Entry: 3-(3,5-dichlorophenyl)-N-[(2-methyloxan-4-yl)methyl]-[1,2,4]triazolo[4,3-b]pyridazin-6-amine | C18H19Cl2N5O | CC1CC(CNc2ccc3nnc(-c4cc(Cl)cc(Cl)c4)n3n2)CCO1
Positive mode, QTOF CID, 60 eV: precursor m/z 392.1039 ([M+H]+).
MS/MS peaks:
(77.0388,12)
(93.0449,33)
(171.9719,32)
(186.9820,14)
(265.0042,100)
(280.0139,39)
(292.0157,48)
CCS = 193.1
